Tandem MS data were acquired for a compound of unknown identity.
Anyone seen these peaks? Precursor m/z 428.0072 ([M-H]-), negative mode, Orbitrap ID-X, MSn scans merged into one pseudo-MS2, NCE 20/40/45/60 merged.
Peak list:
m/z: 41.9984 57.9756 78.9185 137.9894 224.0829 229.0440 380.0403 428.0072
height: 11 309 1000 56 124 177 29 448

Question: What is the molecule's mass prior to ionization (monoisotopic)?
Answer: 429.0147
Question: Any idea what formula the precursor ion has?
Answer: C19H15BrN3O2S-
Question: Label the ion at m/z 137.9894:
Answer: C5H2N2OS-
Question: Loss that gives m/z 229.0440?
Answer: C7H6BrNO
Question: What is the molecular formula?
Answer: C19H16BrN3O2S
Question: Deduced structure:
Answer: Cc1ccc(-n2nc3c(c2NC(=O)c2ccccc2Br)C[S+]([O-])C3)cc1
